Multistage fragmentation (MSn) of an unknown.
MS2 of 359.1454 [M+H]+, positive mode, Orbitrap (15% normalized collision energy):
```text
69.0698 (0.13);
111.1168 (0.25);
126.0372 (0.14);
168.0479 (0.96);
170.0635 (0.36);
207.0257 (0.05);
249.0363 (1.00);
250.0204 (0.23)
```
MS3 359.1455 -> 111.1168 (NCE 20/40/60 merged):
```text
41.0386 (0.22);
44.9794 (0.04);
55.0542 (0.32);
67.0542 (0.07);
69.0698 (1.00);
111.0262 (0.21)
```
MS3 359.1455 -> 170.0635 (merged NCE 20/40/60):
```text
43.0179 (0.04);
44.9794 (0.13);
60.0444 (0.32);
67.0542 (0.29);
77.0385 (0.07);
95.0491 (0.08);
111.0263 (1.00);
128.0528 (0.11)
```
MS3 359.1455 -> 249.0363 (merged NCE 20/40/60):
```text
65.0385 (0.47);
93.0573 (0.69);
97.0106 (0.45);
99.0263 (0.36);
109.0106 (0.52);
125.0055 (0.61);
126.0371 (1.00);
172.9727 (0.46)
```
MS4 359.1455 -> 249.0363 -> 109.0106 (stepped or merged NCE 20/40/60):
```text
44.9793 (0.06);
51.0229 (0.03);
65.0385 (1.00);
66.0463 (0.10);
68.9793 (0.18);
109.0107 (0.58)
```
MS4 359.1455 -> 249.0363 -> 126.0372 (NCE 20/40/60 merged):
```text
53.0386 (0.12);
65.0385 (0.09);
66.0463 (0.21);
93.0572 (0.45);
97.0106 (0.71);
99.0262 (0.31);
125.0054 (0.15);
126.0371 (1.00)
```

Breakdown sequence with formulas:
C16H27N2O3S2+ -(C8H12N2O3S2)-> C8H15+
C16H27N2O3S2+ -(C8H15NO2S)-> C8H12NOS+
C16H27N2O3S2+ -(C8H14)-> C8H13N2O3S2+ -(C2H8N2O3S)-> C6H5S+
C16H27N2O3S2+ -(C8H14)-> C8H13N2O3S2+ -(C2H5NO3S)-> C6H8NS+
MolecularFormula: C16H26N2O3S2. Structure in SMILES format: C1(NS(=O)(=O)c2ccc(CCNC(C)=O)s2)CCCCCCC1.
